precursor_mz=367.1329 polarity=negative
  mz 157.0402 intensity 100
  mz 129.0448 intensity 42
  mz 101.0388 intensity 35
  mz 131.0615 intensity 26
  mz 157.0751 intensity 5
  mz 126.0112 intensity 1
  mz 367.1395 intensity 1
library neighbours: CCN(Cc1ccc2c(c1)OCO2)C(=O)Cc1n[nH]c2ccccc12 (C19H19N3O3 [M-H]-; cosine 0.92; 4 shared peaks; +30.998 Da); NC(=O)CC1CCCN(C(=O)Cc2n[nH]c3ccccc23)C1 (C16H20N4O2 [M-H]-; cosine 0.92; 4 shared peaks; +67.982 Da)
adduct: [M-H]-
candidate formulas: C20H21ClN4O (-0.6 ppm), C17H30ClFOS2 (-2.4 ppm), C8H23F3N8OS2 (+3.6 ppm); 100 CHNOPSFCl formulas within 10 ppm
formula: C20H21ClN4O
name: 1-[4-(2-chlorophenyl)-1,4-diazepan-1-yl]-2-(1H-indazol-3-yl)ethan-1-one
smiles: O=C(Cc1n[nH]c2ccccc12)N1CCCN(c2ccccc2Cl)CC1
instrument: Bruker timsTOF Pro 2
collision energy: 40 eV
ccs: 201.9
